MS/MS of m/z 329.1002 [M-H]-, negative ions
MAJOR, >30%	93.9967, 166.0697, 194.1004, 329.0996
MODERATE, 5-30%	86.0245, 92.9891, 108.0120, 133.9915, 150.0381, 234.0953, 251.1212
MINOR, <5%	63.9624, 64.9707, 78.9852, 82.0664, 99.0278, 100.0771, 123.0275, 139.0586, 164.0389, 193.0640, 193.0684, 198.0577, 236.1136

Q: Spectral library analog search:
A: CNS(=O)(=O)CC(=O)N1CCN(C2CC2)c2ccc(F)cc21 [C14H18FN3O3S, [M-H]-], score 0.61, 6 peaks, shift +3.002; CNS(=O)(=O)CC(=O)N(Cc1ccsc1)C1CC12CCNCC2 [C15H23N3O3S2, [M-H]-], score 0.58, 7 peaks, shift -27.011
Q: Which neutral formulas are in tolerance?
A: C14H22N2O3S2 (+0.9 ppm), C12H27O4PS2 (-4.1 ppm), C19H19FO2S (-4.6 ppm), C13H18F4O5 (-4.7 ppm), C13H25Cl2FN2S (-7.5 ppm); 70 CHNOPSFCl formulas within 10 ppm
Q: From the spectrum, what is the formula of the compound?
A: C14H22N2O3S2
Q: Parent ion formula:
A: C14H21N2O3S2-
Q: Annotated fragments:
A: 234.0953 C13H16NOS-, 194.1004 C11H16NS-, 166.0697 C9H12NS-, 150.0381 C8H8NS-, 133.9915 C3H4NO3S-, 108.0120 C2H6NO2S-, 93.9967 CH4NO2S-, 92.9891 CH3NO2S-
Q: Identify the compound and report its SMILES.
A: CNS(=O)(=O)CC(=O)N(Cc1cc2c(s1)CCC2)C(C)C
Q: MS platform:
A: Bruker timsTOF Pro 2
Q: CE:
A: 20/40/60 eV combined
Q: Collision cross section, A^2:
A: 180.2
